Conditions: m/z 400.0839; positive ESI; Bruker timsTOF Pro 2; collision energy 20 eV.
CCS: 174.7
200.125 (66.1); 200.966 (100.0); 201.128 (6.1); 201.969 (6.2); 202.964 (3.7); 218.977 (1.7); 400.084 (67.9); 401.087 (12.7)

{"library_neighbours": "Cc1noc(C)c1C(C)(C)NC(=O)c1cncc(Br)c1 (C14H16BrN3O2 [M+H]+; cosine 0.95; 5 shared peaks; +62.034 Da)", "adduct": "[M+H]+", "formula": "C17H20BrF2N3O", "precursor_ion": "C17H21BrF2N3O+", "fragments": "200.966 C6H6BrN2O+; 200.125 C11H16F2N+", "groups": "amide, benzene ring, pyrazole, aryl bromide", "smiles": "CCc1n[nH]c(C(=O)N(C)C(CCc2ccccc2)C(F)F)c1Br"}
